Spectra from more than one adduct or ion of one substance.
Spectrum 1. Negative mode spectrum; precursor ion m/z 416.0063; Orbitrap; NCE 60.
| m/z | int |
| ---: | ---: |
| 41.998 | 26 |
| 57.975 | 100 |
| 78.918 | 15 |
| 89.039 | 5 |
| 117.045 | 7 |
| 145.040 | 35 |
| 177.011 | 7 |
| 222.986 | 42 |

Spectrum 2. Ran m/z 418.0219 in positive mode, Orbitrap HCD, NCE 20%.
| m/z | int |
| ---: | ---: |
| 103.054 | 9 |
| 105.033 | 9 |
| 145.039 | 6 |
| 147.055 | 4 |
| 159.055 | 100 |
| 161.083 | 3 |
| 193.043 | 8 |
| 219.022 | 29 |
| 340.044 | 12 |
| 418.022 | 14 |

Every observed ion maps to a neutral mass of 417.0136 from 416.0063 as [M-H]-; 417.0146 from 418.0219 as [M+H]+.
Molecular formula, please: C18H16BrN3O2S
Which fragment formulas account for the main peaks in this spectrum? from the [M+H]+ precursor, 219.022 C10H7N2O2S+; 193.043 C9H9N2OS+; 103.054 C8H7+
Best-matching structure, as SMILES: Cc1cc(Br)cc(C)c1NC(=O)Cn1nc(-c2ccccc2)oc1=S
